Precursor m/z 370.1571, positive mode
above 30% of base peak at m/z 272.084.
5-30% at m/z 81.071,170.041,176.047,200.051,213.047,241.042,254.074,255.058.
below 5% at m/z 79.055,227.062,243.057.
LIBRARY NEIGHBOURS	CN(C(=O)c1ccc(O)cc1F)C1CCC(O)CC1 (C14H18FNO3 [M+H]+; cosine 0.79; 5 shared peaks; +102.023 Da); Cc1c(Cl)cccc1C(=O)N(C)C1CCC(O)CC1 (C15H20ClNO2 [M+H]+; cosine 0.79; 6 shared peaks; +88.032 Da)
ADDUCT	[M+H]+
CANDIDATE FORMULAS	C11H23N5O9 (+0.7 ppm), C22H24ClNO2 (+0.7 ppm), C20H20FN3O3 (+2.6 ppm), C23H19N3O2 (+5.7 ppm), C14H25F2N3O4S (-9.6 ppm); 76 CHNOPSFCl formulas within 10 ppm
FORMULA	C20H20FN3O3
FRAGMENTS	272.084 C14H11FN3O2+; 255.058 C14H8FN2O2+; 241.042 C13H6FN2O2+; 213.047 C12H6FN2O+; 81.071 C6H9+
SMILES	Cc1noc2nc(-c3ccc(F)cc3)cc(C(=O)NC3CCC(O)CC3)c12
NAME	6-(4-fluorophenyl)-N-(4-hydroxycyclohexyl)-3-methyl-[1,2]oxazolo[5,4-b]pyridine-4-carboxamide
INSTRUMENT	Bruker timsTOF Pro 2
COLLISION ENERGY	40 eV
CCS	194.7
